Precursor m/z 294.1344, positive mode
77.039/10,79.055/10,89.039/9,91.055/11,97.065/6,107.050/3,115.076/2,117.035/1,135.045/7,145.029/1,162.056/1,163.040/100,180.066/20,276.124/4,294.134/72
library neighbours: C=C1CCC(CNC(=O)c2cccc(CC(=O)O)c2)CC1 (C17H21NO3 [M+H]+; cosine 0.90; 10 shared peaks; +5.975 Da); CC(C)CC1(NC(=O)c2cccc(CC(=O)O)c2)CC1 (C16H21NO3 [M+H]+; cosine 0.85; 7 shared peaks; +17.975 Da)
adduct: [M+H]+
formula: C15H19NO5
fragments: 180.066 C9H10NO3+; 163.040 C9H7O3+; 91.055 C7H7+
diagnostic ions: 91.055 = benzyl/tropylium; 77.039 = phenyl
rdbe: 7
smiles: O=C(O)Cc1ccc(C(=O)NC2(CCO)CCOC2)cc1
name: 2-(4-{[3-(2-hydroxyethyl)oxolan-3-yl]carbamoyl}phenyl)acetic acid
instrument: Bruker timsTOF Pro 2
collision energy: stepped 20/40/60 eV
ccs: 170.8
